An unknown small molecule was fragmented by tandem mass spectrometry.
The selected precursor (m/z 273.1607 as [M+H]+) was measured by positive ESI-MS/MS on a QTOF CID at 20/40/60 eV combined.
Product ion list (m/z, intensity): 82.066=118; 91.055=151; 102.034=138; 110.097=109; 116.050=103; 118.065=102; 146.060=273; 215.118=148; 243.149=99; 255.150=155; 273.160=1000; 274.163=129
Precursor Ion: C16H21N2O2+
Formula: C16H20N2O2
Name: 4-{2-[(2-cyclopropyloxolan-3-yl)amino]ethoxy}benzonitrile
Smiles: N#Cc1ccc(OCCNC2CCOC2C2CC2)cc1
